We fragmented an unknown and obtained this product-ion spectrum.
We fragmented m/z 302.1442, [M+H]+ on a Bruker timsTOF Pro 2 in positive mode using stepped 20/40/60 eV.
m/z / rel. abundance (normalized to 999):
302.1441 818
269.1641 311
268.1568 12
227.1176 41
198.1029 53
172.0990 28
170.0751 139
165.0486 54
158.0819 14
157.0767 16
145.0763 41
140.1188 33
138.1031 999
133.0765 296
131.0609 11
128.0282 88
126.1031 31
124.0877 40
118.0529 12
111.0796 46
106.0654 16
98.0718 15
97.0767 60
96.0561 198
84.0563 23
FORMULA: C15H19N5S
GROUPS: thioether, benzene ring, imidazole
SMILES: CCCn1c(C)nnc1CSc1nc2cc(C)ccc2[nH]1
